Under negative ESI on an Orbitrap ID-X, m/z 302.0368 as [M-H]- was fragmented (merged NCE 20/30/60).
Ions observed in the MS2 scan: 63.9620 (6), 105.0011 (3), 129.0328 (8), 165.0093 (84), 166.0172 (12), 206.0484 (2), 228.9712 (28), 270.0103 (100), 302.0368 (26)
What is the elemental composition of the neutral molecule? C11H14ClN3O3S. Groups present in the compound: methoxy, aniline nitrogen, sulfonamide, benzene ring, pyrazole, aryl chloride. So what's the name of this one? N-(5-chloro-1H-indazol-7-yl)-2-methoxypropane-1-sulfonamide. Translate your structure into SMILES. C(C)(CS(=O)(=O)Nc1cc(Cl)cc2cn[nH]c12)OC.
